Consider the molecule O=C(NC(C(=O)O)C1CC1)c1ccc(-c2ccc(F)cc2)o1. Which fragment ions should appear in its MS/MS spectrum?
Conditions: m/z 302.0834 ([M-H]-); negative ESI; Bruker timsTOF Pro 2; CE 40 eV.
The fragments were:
-----
95.0302 (Intensität 6)
119.0296 (Intensität 18)
141.0346 (Intensität 32)
143.0294 (Intensität 2)
161.0408 (Intensität 100)
162.0367 (Intensität 3)
187.0210 (Intensität 5)
189.0324 (Intensität 6)
-----
